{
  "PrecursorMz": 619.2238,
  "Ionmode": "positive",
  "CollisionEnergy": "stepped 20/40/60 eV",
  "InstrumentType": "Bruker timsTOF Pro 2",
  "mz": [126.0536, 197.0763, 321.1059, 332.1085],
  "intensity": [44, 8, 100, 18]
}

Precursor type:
[2M+Na]+
Computed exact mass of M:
298.1165
Formula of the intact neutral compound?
C13H18N2O6
How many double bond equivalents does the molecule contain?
6
Tentative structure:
COC(=O)c1cc(CNC(=O)N(C)CCC(=O)O)oc1C
